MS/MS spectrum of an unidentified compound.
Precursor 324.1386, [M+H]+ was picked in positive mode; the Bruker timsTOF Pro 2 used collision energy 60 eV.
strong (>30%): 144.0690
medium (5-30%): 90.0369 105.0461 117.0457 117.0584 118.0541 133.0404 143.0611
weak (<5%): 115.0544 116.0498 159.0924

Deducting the [M+H]+ adduct from the precursor gives 324.1386 - 1.0073 = 323.1313 Da.
Formula: C15H21N3O3S, +3.0 ppm, RDBE 7 (one of 42 candidates at 10 ppm).
Proposed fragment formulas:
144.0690 C9H8N2+, loss of C6H14NO3S
143.0611 C9H7N2+, loss of C6H15NO3S
118.0541 C7H6N2+, loss of C8H16NO3S
117.0457 C7H5N2+, loss of C8H17NO3S
90.0369 C3H8NS+, loss of C12H14N2O3
Record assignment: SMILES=CC(C)n1ncc2cc(S(=O)(=O)N3CCC(O)CC3)ccc21; formula=C15H21N3O3S
